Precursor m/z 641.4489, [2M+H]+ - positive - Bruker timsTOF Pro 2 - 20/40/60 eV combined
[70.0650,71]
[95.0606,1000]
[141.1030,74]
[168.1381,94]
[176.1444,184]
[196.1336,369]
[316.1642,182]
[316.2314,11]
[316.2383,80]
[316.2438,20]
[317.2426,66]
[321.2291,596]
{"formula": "C17H28N4O2", "fragments": "321.2291 C17H29N4O2+, 196.1336 C11H18NO2+, 95.0606 C5H7N2+", "groups": "amide, pyrrolidine, pyrazole", "smiles": "CN(Cc1cnn(C)c1)C(=O)C1CCCN1C(=O)CC(C)(C)C"}
